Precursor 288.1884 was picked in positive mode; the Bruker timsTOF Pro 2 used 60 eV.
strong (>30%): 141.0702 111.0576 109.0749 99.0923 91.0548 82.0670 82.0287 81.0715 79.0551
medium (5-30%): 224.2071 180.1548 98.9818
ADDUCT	[M+H]+
FORMULA	C14H23F2N3O
SMILES	O=C(NC1CCC(F)(F)CC1)N1C2CCNCC1CC2
NAME	N-(4,4-difluorocyclohexyl)-3,9-diazabicyclo[4.2.1]nonane-9-carboxamide
